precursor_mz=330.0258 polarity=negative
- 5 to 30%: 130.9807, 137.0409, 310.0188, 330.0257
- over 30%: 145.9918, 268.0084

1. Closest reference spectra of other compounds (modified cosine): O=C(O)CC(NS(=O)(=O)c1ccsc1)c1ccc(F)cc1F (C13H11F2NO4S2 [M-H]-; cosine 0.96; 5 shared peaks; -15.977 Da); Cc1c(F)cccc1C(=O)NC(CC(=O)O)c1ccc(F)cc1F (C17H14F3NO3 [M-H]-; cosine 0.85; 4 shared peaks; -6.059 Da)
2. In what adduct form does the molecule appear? [M-H]-
3. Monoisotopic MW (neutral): 331.0326
4. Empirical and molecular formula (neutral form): C13H11F2NO5S
5. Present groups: carboxylic acid; sulfonamide; benzene ring; furan; aryl fluoride
6. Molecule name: (3S)-3-(2,4-difluorophenyl)-3-(furan-3-sulfonamido)propanoic acid
7. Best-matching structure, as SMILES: O=C(O)CC(NS(=O)(=O)c1ccoc1)c1ccc(F)cc1F
8. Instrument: Bruker timsTOF Pro 2
9. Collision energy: 20 eV
10. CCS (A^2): 164.4
